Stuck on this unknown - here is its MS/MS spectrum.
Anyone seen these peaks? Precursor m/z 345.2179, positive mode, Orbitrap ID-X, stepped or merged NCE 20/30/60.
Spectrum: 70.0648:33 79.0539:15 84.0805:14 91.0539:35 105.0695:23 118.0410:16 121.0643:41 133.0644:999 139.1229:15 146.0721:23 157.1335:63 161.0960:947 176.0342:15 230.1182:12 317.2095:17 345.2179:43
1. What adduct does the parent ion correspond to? [M+H]+
2. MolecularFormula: C20H28N2O3
3. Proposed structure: COc1ccc(C2(C(=O)N3CCC(N(C)C(C)=O)CC3)CCC2)cc1
